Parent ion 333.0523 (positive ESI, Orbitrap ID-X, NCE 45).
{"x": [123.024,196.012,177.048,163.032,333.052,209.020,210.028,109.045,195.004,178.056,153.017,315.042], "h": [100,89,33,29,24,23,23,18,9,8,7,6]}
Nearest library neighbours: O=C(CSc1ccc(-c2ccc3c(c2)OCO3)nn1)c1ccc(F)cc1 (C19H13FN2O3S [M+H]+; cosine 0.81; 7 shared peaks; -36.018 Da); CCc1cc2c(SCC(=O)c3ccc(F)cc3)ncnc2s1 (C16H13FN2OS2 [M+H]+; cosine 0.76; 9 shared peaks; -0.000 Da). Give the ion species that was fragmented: [M+H]+. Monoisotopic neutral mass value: 332.0453. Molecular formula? C16H13FN2OS2. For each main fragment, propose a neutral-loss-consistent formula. 210.028 C9H10N2S2+; 209.020 C9H9N2S2+; 196.012 C8H8N2S2+; 195.004 C8H7N2S2+; 163.032 C8H7N2S+; 153.017 C8H6FS+; 123.024 C7H4FO+; 109.045 C7H6F+. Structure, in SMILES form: C(=O)(CSc1ncnc2sc(C)c(C)c12)c1ccccc1F. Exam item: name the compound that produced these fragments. 2-[(5,6-dimethylthieno[2,3-d]pyrimidin-4-yl)sulfanyl]-1-(2-fluorophenyl)ethanone.
